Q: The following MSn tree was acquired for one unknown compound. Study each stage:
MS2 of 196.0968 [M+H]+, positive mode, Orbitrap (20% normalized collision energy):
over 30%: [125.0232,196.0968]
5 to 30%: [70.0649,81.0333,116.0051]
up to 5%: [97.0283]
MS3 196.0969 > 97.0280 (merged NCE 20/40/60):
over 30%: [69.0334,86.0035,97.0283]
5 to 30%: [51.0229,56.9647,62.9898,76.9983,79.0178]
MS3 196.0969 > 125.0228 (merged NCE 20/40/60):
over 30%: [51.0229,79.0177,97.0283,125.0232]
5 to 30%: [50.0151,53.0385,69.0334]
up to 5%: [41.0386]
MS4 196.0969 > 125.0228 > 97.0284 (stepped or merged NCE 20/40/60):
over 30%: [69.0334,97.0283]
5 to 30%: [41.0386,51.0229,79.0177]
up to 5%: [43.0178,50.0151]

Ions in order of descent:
C10H14NO3+ -(C5H9NO)-> C5H5O2+
C10H14NO3+ -(C4H9N)-> C6H5O3+ -(CO)-> C5H5O2+
Q: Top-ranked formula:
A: C10H13NO3
Q: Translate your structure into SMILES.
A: O=C(O)c1ccc(CN2CCCC2)o1
